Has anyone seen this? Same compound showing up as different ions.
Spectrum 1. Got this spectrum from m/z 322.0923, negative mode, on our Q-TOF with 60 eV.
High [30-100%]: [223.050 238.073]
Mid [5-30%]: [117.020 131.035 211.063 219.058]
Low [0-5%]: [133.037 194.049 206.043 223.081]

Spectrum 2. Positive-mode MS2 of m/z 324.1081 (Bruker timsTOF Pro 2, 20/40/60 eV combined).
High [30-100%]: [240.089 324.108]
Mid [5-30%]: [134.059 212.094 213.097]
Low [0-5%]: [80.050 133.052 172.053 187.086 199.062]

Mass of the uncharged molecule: 323.0996 from 322.0923 as [M-H]-, 323.1008 from 324.1081 as [M+H]+.
Molecular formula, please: C14H12F3N5O
Peak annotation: from the [M+H]+ precursor, 240.089 C12H10N5O+, 212.094 C11H10N5+
SMILES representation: Cn1cnc2c(Nc3cccc(OCC(F)(F)F)c3)ncnc21
